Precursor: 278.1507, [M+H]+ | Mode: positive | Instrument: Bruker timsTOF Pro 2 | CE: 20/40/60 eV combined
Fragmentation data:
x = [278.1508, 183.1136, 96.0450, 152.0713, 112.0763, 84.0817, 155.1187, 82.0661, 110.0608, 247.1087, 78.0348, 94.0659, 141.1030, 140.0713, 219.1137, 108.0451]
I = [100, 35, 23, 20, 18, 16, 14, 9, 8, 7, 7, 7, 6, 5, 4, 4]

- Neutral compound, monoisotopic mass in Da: 277.1426
- Ion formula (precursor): C14H20N3O3+
- What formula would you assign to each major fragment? 183.1136 C9H15N2O2+; 152.0713 C8H10NO2+; 96.0450 C5H6NO+
- The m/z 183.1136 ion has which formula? C9H15N2O2+
- What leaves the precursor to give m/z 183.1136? C5H5NO
- Diagnostic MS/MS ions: 84.0817 = tetrahydropyridinium (piperidine type)
- Identify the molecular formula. C14H19N3O3
- How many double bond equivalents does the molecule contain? 7
- Groups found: amide; pyridine; piperidine
- SMILES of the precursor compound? CNC(=O)C1CCCN(C(=O)COc2cccnc2)C1
